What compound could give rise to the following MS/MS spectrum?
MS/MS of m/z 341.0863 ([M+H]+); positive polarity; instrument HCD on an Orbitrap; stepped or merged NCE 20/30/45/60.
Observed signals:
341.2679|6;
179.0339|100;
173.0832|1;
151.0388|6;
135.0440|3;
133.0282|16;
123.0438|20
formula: C15H16O9
groups: phenol; alcohol; glycoside; benzene ring
smiles: O=c1ccc2cc(O)c(OC3OC(CO)C(O)C(O)C3O)cc2o1
name: Cichoriin
